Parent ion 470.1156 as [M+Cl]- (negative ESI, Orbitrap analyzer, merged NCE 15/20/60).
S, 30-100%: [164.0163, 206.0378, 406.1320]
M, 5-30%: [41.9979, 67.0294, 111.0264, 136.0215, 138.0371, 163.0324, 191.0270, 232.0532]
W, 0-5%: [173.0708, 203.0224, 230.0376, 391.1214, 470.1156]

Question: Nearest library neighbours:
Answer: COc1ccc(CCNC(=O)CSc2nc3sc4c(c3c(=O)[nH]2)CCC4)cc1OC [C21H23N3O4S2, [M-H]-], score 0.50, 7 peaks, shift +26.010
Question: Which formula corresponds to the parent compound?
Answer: C21H21N7O2S
Question: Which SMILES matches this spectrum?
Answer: Cn1c(C(=O)NCCNC(=O)c2c(-n3cnnn3)sc3c2CCC3)cc2ccccc21
